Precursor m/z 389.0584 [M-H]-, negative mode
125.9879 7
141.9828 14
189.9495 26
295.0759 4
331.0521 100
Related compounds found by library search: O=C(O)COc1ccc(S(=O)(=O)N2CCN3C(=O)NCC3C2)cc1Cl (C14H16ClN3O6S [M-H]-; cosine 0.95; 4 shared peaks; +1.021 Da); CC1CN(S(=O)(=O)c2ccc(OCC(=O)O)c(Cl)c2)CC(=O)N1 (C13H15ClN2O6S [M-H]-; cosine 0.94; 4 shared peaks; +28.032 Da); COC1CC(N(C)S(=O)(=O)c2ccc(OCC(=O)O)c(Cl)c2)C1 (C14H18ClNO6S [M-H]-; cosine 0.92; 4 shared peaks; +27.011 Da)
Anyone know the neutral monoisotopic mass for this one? 390.0652
Which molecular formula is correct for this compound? C15H19ClN2O6S
Candidate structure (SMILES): N(C)C(=O)C1CCCN(S(=O)(=O)c2ccc(OCC(=O)O)c(Cl)c2)C1
Which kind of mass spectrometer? Bruker timsTOF Pro 2
Energy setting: 40 eV
Collision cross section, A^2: 176.9
